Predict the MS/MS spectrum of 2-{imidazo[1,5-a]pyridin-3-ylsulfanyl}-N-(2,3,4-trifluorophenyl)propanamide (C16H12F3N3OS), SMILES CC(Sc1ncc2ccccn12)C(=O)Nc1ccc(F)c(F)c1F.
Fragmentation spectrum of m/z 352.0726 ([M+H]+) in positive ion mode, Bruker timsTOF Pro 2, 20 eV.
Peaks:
149.017 51
150.025 35
152.026 4
205.044 47
207.041 3
352.073 100
CCS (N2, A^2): 176.8
